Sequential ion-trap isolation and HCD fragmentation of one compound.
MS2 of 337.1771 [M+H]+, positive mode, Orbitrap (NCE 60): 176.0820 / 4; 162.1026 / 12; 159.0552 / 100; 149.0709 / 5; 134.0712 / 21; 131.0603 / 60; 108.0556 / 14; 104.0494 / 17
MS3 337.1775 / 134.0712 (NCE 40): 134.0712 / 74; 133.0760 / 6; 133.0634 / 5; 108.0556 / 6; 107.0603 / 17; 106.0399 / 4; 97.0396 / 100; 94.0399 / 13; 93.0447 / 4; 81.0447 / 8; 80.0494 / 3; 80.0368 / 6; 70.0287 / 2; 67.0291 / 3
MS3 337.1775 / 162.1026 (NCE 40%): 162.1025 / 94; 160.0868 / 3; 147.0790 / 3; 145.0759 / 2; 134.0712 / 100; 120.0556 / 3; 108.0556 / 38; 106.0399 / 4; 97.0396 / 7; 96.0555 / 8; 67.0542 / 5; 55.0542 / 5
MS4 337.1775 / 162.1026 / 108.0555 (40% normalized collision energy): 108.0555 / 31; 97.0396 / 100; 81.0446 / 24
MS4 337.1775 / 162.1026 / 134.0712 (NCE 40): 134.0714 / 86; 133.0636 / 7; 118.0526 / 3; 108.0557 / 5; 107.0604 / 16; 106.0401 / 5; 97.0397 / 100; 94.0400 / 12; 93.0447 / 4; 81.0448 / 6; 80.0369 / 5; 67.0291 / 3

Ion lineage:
C18H21N6O+, minus C11H13N3O gives C7H8N3+
C18H21N6O+, minus C9H9N3O gives C9H12N3+, minus C4H6 gives C5H6N3+
C18H21N6O+, minus C9H9N3O gives C9H12N3+, minus C2H4 gives C7H8N3+
Formula	C18H20N6O
Smiles	Cc1cnc2cc(C(=O)NC3CCCN(c4ncccn4)C3)ccn12
